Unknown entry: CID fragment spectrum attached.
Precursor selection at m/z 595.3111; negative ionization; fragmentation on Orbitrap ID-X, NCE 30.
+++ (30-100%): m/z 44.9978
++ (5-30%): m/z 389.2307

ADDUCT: [M+HCOO]-
NEUTRAL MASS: 550.3142
FRAGMENTS: 44.9978 CHO2-
FORMULA: C30H46O9
SMILES: COC1C(O)C(C)OC(OC2CC(O)C3(C)C(CCC4C3CCC3(C)C(C5=CC(=O)OC5)CCC43O)C2)C1O
NAME: Acovenoside A
REPORTED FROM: Acokanthera oppositifolia, Acokanthera schimperi, Acokanthera oblongifolia, among others
